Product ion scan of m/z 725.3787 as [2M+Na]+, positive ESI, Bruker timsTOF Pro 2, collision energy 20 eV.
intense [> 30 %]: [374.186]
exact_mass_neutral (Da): 351.1958
Formula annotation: C18H26FN3O3
